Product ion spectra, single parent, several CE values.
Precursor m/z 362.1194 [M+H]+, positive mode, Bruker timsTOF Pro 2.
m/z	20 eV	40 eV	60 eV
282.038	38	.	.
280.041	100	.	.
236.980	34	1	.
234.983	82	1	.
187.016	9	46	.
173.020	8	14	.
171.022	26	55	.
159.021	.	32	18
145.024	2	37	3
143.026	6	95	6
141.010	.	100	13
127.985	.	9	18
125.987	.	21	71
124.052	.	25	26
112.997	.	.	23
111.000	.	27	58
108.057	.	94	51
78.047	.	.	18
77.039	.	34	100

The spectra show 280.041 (C10H15ClNO4S+) as the strongest signal at low energy, with 77.039 (C6H5+) taking its place at high energy.
{"fragments": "280.041 C10H15ClNO4S+; 234.983 C8H8ClO4S+; 171.022 C8H8ClO2+; 159.021 C7H8ClO2+; 143.026 C7H8ClO+; 141.010 C7H6ClO+; 111.000 C6H4Cl+; 78.047 C6H6+", "formula": "C16H24ClNO4S", "name": "4-chloro-N-cyclohexyl-N-ethyl-2,5-dimethoxybenzene-1-sulfonamide", "smiles": "C1CCCC(N(CC)S(=O)(=O)c2cc(OC)c(Cl)cc2OC)C1"}
